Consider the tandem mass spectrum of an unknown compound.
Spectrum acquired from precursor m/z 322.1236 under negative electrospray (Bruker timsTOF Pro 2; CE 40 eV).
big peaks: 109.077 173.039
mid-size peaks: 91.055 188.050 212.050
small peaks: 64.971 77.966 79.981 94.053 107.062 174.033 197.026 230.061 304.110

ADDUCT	[M-H]-
FORMULA	C15H21N3O3S
SMILES	Cc1nn(C)c(C)c1S(=O)(=O)NCC(O)Cc1ccccc1
